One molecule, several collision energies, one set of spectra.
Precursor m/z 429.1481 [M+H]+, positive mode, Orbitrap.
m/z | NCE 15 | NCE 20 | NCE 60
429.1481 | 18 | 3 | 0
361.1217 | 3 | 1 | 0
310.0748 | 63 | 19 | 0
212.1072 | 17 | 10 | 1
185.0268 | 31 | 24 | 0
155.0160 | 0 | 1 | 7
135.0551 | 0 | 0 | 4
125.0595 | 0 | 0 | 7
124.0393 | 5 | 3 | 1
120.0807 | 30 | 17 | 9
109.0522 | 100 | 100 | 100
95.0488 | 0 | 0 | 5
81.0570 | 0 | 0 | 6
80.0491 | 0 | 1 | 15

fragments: 310.0748 C14H16NO5S+; 212.1072 C14H14NO+; 185.0268 C8H9O3S+; 120.0807 C8H10N+; 109.0522 C6H7NO+; 80.0491 C5H6N+
formula: C22H24N2O5S
smiles: COc1ccc(OC)c(S(=O)(=O)NCC(c2ccco2)N2CCc3ccccc32)c1
